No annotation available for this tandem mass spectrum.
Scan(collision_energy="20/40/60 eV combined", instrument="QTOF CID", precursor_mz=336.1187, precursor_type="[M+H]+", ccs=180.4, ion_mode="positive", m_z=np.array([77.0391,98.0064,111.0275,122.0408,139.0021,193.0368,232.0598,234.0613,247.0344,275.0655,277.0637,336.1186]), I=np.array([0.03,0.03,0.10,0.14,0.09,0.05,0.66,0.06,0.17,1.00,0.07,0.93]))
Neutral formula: C16H18FN3O2S. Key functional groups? alcohol, urea, benzene ring, thiazole, aryl fluoride. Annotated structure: O=C(NCCO)NC1CCCc2nc(-c3ccc(F)cc3)sc21. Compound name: 1-[2-(4-fluorophenyl)-4,5,6,7-tetrahydro-1,3-benzothiazol-7-yl]-3-(2-hydroxyethyl)urea.
